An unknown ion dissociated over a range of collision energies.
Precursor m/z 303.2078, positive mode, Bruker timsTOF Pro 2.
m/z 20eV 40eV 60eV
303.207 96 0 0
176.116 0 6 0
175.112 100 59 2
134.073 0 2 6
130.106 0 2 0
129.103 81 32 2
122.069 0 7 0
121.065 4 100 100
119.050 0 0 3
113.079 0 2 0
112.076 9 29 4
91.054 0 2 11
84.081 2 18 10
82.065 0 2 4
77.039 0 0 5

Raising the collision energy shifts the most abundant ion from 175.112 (C12H15O+) to 121.065 (C8H9O+).
Name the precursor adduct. [M+H]+. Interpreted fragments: 175.112 C12H15O+, 129.103 C6H13N2O+, 121.065 C8H9O+, 112.076 C6H10NO+, 91.054 C7H7+, 84.081 C5H10N+. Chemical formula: C18H26N2O2. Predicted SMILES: C1(C(=O)NC2(c3ccc(OC)cc3)CCCC2)CCN(C)C1.
